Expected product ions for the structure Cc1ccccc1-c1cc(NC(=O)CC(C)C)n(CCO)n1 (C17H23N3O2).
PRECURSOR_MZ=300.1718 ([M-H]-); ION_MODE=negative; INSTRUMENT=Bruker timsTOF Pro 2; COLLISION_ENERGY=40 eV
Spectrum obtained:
strong (>30%): 101.060 171.082 172.087 [C10H10N3-] 186.106 198.104 [C12H12N3-]
medium (5-30%): 171.093 [C11H11N2-] 222.102 [C14H12N3-] 282.164 [C17H20N3O-]
CCS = 188.4
